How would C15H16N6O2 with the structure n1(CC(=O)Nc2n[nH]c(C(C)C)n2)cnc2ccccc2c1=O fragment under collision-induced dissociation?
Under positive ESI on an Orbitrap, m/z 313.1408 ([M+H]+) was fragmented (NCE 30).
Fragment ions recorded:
| m/z | rel. int. | ion |
|---|---|---|
| 85.028 | 5 |  |
| 127.097 | 100 |  |
| 133.076 | 9 | C8H9N2+ |
| 135.043 | 6 |  |
| 159.055 | 51 |  |
| 177.066 | 34 |  |
| 187.050 | 89 | C10H7N2O2+ |
| 229.028 | 7 |  |
| 257.060 | 5 |  |
